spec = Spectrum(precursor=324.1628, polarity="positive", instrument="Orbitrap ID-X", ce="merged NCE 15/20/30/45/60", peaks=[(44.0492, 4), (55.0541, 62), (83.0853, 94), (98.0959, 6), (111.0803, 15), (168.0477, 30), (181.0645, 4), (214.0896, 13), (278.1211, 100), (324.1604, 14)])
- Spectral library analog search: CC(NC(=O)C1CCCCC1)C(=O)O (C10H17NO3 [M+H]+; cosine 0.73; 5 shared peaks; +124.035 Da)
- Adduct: [M+H]+
- Candidate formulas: C17H25NO3S (0.0 ppm), C11H26N5O2PS (+3.2 ppm), C10H19F6N5 (+3.3 ppm); 14 CHNOPSFCl formulas within 5 ppm
- Best-fit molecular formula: C17H25NO3S
- Assign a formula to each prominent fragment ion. 278.1211 C15H20NO2S+, 214.0896 C10H16NO2S+, 168.0477 C8H10NOS+, 111.0803 C7H11O+, 98.0959 C6H12N+, 83.0853 C6H11+, 55.0541 C4H7+, 44.0492 C2H6N+
- Output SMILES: CCOC(=O)c1cc(C(C)C)sc1NC(=O)C1CCCCC1
